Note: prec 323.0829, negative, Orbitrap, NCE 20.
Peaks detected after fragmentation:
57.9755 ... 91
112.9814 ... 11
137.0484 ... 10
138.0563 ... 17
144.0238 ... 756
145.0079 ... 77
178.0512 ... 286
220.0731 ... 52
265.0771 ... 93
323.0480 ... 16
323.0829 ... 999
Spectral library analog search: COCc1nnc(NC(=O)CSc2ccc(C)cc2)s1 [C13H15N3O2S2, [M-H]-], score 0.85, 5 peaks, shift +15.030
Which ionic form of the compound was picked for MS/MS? [M-H]-
Molecular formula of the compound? C13H16N4O4S
Label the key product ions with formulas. 265.0771 C11H13N4O2S-; 178.0512 C9H8NO3-; 144.0238 C4H6N3OS-
Which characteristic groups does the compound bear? amide, methoxy, pyridine
Name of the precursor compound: 2-(5-methoxy-2-methyl-4-oxopyridin-1(4H)-yl)-N-(5-(methoxymethyl)-1,3,4-thiadiazol-2-yl)acetamide
Tentative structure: c1(NC(=O)Cn2cc(OC)c(=O)cc2C)nnc(COC)s1
